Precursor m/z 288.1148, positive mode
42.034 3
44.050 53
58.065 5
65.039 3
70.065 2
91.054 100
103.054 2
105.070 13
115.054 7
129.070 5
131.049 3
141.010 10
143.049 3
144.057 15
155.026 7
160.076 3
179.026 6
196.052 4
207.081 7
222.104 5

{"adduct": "[M+H]+", "neutral_mass": "287.1077", "formula": "C17H18ClNO", "fragments": "207.081 C15H11O+, 179.026 C10H8ClO+, 155.026 C8H8ClO+, 141.010 C7H6ClO+, 115.054 C9H7+, 105.070 C8H9+, 91.054 C7H7+, 44.050 C2H6N+", "diagnostic_ions": "91.054 = benzyl/tropylium", "class": "Organoheterocyclic compounds > Benzazepines", "name": "UNII-UGT5535REQ", "smiles": "CN1CCc2cc(Cl)c(O)cc2C(c2ccccc2)C1", "instrument": "Orbitrap ID-X", "collision_energy": "NCE 60"}
